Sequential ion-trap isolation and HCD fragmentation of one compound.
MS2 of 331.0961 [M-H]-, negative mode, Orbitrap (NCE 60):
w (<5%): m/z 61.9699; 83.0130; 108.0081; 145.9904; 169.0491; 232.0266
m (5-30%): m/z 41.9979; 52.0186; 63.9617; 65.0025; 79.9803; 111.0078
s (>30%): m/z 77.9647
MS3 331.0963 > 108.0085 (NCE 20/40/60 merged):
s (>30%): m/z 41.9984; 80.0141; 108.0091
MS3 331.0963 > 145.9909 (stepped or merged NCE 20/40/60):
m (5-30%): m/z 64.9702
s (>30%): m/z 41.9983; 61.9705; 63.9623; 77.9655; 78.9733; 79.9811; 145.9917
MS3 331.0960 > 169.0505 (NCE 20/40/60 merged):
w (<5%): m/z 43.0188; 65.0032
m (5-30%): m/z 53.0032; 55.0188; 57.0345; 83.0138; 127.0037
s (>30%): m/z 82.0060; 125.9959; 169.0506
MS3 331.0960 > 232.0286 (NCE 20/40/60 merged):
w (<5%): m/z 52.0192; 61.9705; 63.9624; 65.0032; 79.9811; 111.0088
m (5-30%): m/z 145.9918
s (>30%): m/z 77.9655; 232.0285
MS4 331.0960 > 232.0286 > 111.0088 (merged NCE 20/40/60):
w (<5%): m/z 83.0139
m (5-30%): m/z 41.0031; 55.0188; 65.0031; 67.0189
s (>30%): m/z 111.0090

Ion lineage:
C13H19N2O6S- -(C9H15NO3)-> C4H4NO3S-
C13H19N2O6S- -(C5H9NO)-> C8H10NO5S- -(C3H7NO2S)-> C5H3O3-
formula	C13H20N2O6S
smiles	c1(C(=O)OC(C)C)ccc(S(=O)(=O)NC(=O)NCCCC)o1
name	isopropyl 5-({[(butylamino)carbonyl]amino}sulfonyl)-2-furoate
